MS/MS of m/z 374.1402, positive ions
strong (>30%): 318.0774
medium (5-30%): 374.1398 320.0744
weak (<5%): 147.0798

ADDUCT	[M+H]+
NEUTRAL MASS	373.1321
CANDIDATE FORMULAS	C16H19N7O2S (+2.2 ppm), C20H23NO4S (-5.0 ppm), C15H26F3NO2S2 (-7.5 ppm); 94 CHNOPSFCl formulas within 10 ppm
FORMULA	C16H19N7O2S
FRAGMENTS	318.0774 C12H12N7O2S+
RDBE	11
NAME	N-(1-tert-butyl-4-cyano-1H-pyrazol-3-yl)-1,3-dimethyl-1H-pyrazolo[3,4-b]pyridine-5-sulfonamide
SMILES	O=S(=O)(Nc1nn(C(C)(C)C)cc1C#N)c1cnc2c(c1)c(C)nn2C
INSTRUMENT	Bruker timsTOF Pro 2
COLLISION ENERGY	20 eV
CCS	190.9
